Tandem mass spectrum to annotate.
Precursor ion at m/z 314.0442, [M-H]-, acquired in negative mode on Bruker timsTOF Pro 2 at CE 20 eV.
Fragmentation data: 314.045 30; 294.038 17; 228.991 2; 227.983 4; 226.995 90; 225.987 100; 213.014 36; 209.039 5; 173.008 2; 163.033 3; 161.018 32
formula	C12H14FN3O2S2
smiles	c1(NS(=O)(=O)c2ccc(C)cc2F)nnc(C(C)C)s1
